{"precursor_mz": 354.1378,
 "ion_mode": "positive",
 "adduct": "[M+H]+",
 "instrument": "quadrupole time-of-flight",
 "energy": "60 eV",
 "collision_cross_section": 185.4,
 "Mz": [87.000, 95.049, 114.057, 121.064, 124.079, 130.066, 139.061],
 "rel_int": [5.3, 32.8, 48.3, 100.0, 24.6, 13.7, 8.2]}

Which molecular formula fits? C17H23NO5S
Structure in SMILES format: O=C(O)CC1CCCCN1S(=O)(=O)CCc1ccc2c(c1)CCO2
